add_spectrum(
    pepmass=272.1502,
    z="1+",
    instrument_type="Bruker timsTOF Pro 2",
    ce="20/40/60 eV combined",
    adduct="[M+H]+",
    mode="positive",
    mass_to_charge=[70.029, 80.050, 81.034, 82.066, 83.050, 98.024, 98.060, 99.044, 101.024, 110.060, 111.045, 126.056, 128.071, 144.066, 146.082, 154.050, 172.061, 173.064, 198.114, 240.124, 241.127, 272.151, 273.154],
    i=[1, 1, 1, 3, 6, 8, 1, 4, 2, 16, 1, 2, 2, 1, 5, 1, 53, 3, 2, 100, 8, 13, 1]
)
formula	C13H21NO5
smiles	COC1(CC(=O)N2CCC(O)(C(=O)O)CC2)CCC1
name	4-hydroxy-1-[2-(1-methoxycyclobutyl)acetyl]piperidine-4-carboxylic acid
